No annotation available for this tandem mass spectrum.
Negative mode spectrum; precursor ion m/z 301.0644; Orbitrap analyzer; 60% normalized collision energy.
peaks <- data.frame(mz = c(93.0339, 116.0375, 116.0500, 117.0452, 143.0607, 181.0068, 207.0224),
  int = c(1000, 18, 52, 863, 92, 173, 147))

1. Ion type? [M-H]-
2. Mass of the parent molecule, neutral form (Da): 302.0725
3. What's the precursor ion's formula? C15H13N2O3S-
4. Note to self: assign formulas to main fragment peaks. 207.0224 C9H7N2O2S-, 181.0068 C7H5N2O2S-, 117.0452 C7H5N2-, 93.0339 C6H5O-
5. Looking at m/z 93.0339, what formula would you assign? C6H5O-
6. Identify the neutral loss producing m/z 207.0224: C6H6O
7. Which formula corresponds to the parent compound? C15H14N2O3S
8. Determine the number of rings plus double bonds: 10
9. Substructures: benzene ring, imidazole
10. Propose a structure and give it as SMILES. O=S(=O)(CCOc1ccccc1)c1nc2ccccc2[nH]1
11. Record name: 2-(2-phenoxyethylsulfonyl)-1H-benzimidazole
